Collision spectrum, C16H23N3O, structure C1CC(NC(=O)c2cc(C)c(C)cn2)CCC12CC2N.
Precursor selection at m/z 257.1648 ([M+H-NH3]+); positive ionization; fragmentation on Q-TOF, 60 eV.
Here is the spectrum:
77.0388 -- 1000; 79.0545 -- 856
91.0542 -- 412; 106.0653 -- 363
92.0608 -- 228; 65.0386 -- 83
78.0479 -- 64; 67.0555 -- 24
